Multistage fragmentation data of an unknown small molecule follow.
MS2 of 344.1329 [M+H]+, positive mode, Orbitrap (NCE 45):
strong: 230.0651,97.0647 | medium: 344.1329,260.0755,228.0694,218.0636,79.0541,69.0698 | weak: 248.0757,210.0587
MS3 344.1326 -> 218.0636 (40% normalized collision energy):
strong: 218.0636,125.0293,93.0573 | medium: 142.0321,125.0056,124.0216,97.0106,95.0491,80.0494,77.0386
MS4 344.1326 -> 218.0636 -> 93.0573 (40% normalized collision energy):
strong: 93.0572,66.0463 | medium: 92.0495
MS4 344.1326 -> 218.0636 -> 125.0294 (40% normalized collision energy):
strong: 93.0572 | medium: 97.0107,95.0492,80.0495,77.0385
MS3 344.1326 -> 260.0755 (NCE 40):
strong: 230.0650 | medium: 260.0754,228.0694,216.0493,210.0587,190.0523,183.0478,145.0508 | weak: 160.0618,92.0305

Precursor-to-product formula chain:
C14H17F3N5O2+ -(C7H10O2)-> C7H7F3N5+
C14H17F3N5O2+ -(C5H8O)-> C9H9F3N5O+
formula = C14H16F3N5O2
smiles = FC(F)(F)c1nc(N2CCOC3(CCCOC3)C2)c2[nH]cnc2n1
